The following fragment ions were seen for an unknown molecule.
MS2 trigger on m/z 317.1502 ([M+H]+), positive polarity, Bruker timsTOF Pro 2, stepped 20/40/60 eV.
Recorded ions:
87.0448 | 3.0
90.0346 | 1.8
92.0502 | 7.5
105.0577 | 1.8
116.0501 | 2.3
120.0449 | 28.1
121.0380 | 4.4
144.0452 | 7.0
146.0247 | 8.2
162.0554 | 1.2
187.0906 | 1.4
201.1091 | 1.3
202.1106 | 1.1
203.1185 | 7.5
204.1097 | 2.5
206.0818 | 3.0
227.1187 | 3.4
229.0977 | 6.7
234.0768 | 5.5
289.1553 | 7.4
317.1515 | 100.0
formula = C17H20N2O4
smiles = CC(C)c1cnc(-c2ccc(NC(=O)C3COCCO3)cc2)o1
